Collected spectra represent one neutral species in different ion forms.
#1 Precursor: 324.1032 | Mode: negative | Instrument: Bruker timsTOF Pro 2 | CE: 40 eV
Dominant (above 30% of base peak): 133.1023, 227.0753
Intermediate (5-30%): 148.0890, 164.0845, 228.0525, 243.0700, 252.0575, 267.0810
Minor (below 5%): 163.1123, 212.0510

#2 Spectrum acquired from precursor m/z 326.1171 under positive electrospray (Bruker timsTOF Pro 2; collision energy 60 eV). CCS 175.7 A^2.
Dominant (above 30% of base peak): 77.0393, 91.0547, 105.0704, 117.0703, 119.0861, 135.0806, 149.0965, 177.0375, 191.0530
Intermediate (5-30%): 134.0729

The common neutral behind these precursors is 325.1105 from 324.1032 as [M-H]-, 325.1098 from 326.1171 as [M+H]+.
What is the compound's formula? C14H19N3O4S
Which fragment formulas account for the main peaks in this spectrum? from the [M-H]- precursor, 227.0753 C11H15O3S-; 163.1123 C11H15O-; 133.1023 C10H13-
Annotation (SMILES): COc1cc(C(C)C)c(S(=O)(=O)Nc2nonc2C)cc1C
